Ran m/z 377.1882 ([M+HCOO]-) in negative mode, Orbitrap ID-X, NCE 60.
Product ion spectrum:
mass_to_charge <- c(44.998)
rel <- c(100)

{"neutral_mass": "332.1900", "precursor_ion": "C20H26FN2O4-", "formula": "C19H25FN2O2", "rdbe": "8", "groups": "urea, benzene ring, aryl fluoride", "smiles": "O=C(NC1CCc2c(F)cccc21)NC1CCCC12CCOCC2"}
